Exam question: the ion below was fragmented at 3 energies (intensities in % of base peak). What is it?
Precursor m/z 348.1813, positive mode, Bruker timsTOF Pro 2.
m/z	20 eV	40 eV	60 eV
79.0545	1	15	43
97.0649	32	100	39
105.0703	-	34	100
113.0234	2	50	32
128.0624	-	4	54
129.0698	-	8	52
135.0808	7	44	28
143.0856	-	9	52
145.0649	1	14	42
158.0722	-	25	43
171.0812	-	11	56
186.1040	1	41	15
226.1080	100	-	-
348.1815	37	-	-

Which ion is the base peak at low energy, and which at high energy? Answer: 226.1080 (C11H16NO4+) and 105.0703 (C8H9+), respectively.
- Which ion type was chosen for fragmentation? [M+H]+
- Annotate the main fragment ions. 226.1080 C11H16NO4+, 186.1040 C13H14O+, 171.0812 C12H11O+, 158.0722 C11H10O+, 145.0649 C10H9O+, 143.0856 C11H11+, 135.0808 C9H11O+, 129.0698 C10H9+
- Empirical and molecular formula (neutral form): C19H25NO5
- Give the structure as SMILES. COc1ccc(C)cc1C1(CNC(=O)C2CC2C(=O)O)CCOCC1
